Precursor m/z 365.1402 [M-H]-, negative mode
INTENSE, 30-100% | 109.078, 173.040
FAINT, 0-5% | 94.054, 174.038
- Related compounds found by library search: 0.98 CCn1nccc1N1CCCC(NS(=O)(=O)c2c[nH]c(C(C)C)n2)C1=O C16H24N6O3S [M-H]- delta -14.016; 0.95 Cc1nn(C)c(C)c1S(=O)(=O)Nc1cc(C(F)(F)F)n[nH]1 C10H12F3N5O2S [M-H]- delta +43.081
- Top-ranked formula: C15H22N6O3S
- Predicted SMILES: CC(C)c1nc(S(=O)(=O)NC2CCCN(c3ccnn3C)C2=O)c[nH]1
- Instrument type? Bruker timsTOF Pro 2
- Energy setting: 20/40/60 eV combined
- CCS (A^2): 190.6
